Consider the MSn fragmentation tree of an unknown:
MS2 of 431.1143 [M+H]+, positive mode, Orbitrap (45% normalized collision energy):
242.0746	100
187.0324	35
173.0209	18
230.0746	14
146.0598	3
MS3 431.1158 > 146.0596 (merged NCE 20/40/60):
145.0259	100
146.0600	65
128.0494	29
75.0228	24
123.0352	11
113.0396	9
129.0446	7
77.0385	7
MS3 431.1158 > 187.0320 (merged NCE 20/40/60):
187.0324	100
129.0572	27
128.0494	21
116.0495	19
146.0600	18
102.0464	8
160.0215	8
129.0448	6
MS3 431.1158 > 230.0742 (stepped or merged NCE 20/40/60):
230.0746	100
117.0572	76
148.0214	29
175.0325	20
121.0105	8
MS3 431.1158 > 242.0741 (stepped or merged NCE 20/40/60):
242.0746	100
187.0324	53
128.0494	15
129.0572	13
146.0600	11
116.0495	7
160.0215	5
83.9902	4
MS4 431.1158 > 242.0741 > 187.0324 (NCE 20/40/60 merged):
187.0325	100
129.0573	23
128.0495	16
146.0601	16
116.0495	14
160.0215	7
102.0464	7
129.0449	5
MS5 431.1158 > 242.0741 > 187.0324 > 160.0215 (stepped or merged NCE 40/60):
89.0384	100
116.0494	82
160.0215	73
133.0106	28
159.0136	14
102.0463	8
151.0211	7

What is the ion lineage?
C21H18F3N4OS+ -(C9H6F3NO)-> C12H12N3S+
C21H18F3N4OS+ -(C8H6F3NO)-> C13H12N3S+ -(C3H5N)-> C10H7N2S+ -(CHN)-> C9H6NS+
{"formula": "C21H17F3N4OS", "name": "N-({2-ETHYL-6-PHENYLIMIDAZO[2,1-B][1,3,4]THIADIAZOL-5-YL}METHYL)-4-(TRIFLUOROMETHYL)BENZAMIDE", "smiles": "CCc1nn2c(CNC(=O)c3ccc(C(F)(F)F)cc3)c(-c3ccccc3)nc2s1"}
